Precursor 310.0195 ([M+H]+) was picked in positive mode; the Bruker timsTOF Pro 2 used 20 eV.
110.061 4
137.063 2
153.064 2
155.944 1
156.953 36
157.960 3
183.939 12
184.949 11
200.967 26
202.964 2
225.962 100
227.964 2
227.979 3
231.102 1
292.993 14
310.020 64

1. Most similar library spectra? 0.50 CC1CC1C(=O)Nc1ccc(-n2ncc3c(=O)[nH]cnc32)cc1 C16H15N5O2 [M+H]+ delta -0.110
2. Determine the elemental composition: C12H12BrN3O2
3. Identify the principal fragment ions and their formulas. 292.993 C12H10BrN2O2+, 225.962 C7H5BrN3O+, 157.960 C5H5BrN+, 156.953 C5H4BrN+
4. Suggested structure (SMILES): Brc1cncc(-c2nc(C3CCOCC3)no2)c1
5. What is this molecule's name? 3-bromo-5-[3-(oxan-4-yl)-1,2,4-oxadiazol-5-yl]pyridine
